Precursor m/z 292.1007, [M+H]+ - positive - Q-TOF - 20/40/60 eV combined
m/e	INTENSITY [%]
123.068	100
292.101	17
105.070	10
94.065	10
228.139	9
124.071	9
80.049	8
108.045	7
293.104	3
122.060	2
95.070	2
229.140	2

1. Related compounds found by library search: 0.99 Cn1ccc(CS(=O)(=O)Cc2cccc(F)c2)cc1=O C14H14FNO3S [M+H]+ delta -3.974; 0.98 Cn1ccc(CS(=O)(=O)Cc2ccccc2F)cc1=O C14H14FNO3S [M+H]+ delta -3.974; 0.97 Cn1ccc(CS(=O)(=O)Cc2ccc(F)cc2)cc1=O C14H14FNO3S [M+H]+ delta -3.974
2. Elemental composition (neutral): C15H17NO3S
3. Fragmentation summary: 123.068 C7H9NO+; 105.070 C8H9+; 94.065 C6H8N+
4. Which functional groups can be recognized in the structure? sulfone, benzene ring, pyridine
5. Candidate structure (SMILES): Cc1cccc(CS(=O)(=O)Cc2ccn(C)c(=O)c2)c1
